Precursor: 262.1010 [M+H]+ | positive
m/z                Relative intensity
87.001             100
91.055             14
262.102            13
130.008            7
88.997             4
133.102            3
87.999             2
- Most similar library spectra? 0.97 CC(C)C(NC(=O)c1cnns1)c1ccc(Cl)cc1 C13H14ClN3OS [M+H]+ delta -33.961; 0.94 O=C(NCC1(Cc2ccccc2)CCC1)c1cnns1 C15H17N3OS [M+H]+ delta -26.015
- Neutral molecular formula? C13H15N3OS
- Formula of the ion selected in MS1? C13H16N3OS+
- Diagnostic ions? 91.055 = benzyl/tropylium
- Report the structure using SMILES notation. CCCC(NC(=O)c1cnns1)c1ccccc1
- Instrument: Bruker timsTOF Pro 2
- Which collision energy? 20 eV
- CCS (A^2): 165.2
